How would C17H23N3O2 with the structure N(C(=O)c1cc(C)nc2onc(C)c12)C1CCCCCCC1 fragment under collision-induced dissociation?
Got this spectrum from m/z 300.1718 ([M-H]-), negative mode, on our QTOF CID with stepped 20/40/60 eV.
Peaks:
65.0033 (5) 78.0348 (2) 106.0305 (73) 120.0459 (15) 147.0566 (81) 273.1613 (17) 300.1719 (100)
